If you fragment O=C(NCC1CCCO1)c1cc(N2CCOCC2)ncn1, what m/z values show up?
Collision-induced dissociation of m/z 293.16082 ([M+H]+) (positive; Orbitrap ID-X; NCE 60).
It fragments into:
41.03871 = 5 = C3H5+ | 43.01792 = 16 = C2H3O+ | 55.05427 = 7 = C4H7+ | 57.06995 = 13 = C4H9+ | 67.02921 = 4 | 67.05427 = 26 = C5H7+ | 85.06487 = 11 = C5H9O+ | 93.04491 = 4 | 109.07639 = 3 | 137.07133 = 100 | 191.09376 = 4 | 209.10421 = 3 = C9H13N4O2+
